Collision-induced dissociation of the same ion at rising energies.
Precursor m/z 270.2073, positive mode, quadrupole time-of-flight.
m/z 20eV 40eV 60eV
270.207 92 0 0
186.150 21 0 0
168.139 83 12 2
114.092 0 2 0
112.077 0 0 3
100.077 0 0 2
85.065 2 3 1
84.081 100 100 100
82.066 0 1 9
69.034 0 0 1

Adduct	[M+H]+
Formula	C15H27NO3
Smiles	CC(C)CC(=O)N1CCC(OCC2CCCO2)CC1
